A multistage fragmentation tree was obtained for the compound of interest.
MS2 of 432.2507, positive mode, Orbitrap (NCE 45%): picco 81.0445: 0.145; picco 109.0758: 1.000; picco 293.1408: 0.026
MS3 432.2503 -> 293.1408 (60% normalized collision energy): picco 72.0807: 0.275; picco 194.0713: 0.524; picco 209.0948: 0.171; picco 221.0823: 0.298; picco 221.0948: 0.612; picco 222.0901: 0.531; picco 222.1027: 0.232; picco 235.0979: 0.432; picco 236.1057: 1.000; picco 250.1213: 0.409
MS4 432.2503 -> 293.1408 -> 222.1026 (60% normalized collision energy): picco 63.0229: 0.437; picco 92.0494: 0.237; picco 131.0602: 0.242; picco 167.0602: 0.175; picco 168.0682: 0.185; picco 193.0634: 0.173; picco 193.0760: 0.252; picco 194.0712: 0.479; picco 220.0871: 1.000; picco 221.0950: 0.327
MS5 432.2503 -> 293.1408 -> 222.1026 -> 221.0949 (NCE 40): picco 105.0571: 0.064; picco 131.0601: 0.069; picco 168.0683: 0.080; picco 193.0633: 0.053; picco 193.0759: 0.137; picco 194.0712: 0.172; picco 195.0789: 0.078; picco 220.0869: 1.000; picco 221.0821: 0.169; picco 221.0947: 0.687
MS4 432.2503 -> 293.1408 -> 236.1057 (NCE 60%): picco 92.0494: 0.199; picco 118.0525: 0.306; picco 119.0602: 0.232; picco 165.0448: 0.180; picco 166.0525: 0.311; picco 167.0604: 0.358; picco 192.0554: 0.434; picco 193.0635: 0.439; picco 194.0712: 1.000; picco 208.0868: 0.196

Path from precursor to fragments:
C24H30N7O+ -(C7H13N3)-> C17H17N4O+ -(C3H5O)-> C14H12N4+
How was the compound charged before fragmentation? [M+H]+. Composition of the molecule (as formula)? C24H29N7O. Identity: CBP/p300-IN-3. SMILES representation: CCN(CC)c1ccc(-c2nc3cc(C(=O)NC)ccc3n2Cc2ccn(CC)n2)cn1.
